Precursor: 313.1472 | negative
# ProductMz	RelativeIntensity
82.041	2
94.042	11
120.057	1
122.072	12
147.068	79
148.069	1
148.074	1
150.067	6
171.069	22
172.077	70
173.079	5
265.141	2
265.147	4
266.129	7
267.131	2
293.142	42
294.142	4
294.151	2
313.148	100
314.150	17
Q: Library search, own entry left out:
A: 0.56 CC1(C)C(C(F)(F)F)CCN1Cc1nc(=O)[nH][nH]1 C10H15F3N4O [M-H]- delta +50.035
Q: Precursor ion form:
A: [M-H]-
Q: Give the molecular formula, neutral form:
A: C17H19FN4O
Q: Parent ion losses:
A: FH (hydrogen fluoride) to 293.142
Q: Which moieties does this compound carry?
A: amide, benzene ring, aryl fluoride
Q: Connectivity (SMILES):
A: O=C(NCc1ccc(C2CC2)cc1F)C1CCc2nncn2C1
Q: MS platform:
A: Bruker timsTOF Pro 2
Q: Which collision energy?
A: 20 eV
Q: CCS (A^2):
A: 183.8
